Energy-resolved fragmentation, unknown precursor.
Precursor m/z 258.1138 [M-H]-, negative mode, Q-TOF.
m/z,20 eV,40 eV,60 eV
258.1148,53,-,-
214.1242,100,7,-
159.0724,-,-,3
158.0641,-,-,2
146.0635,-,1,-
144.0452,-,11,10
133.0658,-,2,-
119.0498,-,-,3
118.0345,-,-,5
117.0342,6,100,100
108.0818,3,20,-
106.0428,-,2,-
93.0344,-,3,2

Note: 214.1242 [C14H16NO-] is the top peak at low CE, replaced by 117.0342 [C8H5O-] once the energy is high.
1. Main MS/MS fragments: 214.1242 C14H16NO-; 144.0452 C9H6NO-; 117.0342 C8H5O-; 108.0818 C7H10N-
2. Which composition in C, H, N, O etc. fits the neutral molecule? C15H17NO3
3. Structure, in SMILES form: O=C(O)C1CCCN(Cc2cc3ccccc3o2)C1
